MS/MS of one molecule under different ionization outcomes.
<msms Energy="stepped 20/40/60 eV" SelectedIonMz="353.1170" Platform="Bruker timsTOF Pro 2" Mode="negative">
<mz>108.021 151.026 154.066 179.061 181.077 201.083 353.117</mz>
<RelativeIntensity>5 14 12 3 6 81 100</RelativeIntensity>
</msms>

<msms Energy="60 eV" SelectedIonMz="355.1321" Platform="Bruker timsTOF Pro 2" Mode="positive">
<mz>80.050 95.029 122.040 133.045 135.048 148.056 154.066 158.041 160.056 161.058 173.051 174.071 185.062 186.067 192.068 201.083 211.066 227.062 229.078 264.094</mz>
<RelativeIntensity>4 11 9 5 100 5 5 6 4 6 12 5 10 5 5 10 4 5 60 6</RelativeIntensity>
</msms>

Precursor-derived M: 354.1243 from 353.1170 as [M-H]-, 354.1248 from 355.1321 as [M+H]+.
What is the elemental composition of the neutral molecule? C17H15FN6O2. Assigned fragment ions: from the [M-H]- precursor, 201.083 C12H10FN2-; 181.077 C12H9N2-; 151.026 C5H3N4O2-; 108.021 C4H2N3O-. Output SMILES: NC(=O)c1cc(NC(=O)c2nn(-c3ccccc3F)c3c2CCC3)[nH]n1. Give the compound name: 5-[1-(2-fluorophenyl)-1H,4H,5H,6H-cyclopenta[c]pyrazole-3-amido]-1H-pyrazole-3-carboxamide.
